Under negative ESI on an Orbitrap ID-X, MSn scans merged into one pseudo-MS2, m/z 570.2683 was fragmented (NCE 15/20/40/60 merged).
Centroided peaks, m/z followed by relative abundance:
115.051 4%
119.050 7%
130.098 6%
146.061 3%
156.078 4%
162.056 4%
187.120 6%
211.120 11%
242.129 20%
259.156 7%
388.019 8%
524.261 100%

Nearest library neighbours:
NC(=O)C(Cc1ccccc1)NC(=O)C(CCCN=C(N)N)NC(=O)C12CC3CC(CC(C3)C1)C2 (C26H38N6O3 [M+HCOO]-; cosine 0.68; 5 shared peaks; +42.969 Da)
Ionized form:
[M+HCOO]-
Formulas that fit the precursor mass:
C26H35N7O5 (+0.2 ppm), C21H44ClF3N3O4P (-1.7 ppm), C22H44Cl2F3N3O3 (-2.1 ppm), C16H42ClFN9O5P (-3.4 ppm), C24H46ClFN3O2PS (-3.8 ppm); 103 CHNOPSFCl formulas within 5 ppm
Elemental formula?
C26H35N7O5
Assign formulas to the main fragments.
524.261 C26H34N7O5-; 242.129 C14H16N3O-; 211.120 C9H15N4O2-
In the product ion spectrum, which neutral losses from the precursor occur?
CH2O2 (formic acid from the adduct) to 524.261
Assigned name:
DTP3
Identify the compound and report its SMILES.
CC(=O)NC(Cc1ccc(O)cc1)C(=O)NC(CCCN=C(N)N)C(=O)NC(Cc1ccccc1)C(N)=O
